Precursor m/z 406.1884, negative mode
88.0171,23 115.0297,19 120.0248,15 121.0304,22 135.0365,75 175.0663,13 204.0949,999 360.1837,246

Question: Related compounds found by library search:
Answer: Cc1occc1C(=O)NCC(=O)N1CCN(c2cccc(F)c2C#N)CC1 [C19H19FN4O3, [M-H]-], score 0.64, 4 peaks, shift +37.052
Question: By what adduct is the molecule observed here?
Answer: [M+HCOO]-
Question: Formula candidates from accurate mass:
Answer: C21H23N5O (-0.2 ppm), C12H29ClFN5O4 (+2.7 ppm), C18H24FN5O2 (-3.3 ppm), C15H28ClN5O3 (+5.9 ppm), C10H29Cl2N9O (+8.3 ppm); 41 CHNOPSFCl formulas within 10 ppm
Question: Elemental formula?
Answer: C18H24FN5O2
Question: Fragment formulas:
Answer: 360.1837 C18H23FN5O2-, 204.0949 C11H11FN3-, 135.0365 C7H4FN2-
Question: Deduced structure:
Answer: N#Cc1c(F)cccc1N1CCN(C(=O)NCC2CNCCCO2)CC1
Question: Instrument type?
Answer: Bruker timsTOF Pro 2
Question: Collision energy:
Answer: 20/40/60 eV combined
Question: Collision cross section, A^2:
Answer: 196.7
